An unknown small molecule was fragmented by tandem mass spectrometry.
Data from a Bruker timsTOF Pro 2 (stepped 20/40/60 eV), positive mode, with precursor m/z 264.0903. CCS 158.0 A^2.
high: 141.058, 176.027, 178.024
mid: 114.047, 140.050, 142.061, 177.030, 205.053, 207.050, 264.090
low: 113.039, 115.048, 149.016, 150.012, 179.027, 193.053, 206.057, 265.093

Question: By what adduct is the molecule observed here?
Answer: [M+H]+
Question: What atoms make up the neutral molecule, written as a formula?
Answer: C13H14ClN3O
Question: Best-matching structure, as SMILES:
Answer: NC(=O)CCNCc1ccc(Cl)c2cccnc12
Question: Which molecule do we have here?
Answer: 3-{[(5-chloroquinolin-8-yl)methyl]amino}propanamide
